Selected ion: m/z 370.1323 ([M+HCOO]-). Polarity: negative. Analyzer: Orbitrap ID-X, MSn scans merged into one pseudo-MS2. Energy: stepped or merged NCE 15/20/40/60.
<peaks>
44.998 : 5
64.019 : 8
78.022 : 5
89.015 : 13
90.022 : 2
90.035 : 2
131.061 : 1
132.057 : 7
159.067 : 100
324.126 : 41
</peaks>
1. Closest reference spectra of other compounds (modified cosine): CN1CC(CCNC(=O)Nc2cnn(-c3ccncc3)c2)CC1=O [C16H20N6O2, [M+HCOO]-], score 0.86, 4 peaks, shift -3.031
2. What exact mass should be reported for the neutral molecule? 325.1339
3. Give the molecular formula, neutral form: C17H16FN5O
4. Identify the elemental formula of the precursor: C18H17FN5O3-
5. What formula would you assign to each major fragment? 324.126 C17H15FN5O-; 159.067 C8H7N4-
6. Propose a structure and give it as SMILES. O=C(NCCc1ccc(F)cc1)c1ccc2nnc(C3CC3)n2n1
